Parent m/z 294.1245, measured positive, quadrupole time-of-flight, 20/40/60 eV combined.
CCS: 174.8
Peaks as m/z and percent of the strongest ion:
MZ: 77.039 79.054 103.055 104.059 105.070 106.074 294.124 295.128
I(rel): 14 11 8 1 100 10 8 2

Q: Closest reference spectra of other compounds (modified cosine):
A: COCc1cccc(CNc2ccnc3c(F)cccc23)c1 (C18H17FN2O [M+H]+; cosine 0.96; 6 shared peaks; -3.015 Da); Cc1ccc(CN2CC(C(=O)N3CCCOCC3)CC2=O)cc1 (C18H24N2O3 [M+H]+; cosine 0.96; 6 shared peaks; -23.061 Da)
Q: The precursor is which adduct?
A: [M+H]+
Q: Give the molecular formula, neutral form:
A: C17H15N3O2
Q: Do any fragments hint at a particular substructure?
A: 77.039 = phenyl
Q: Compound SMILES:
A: Cc1cccc(CNC(=O)c2nc3ccccc3c(=O)[nH]2)c1
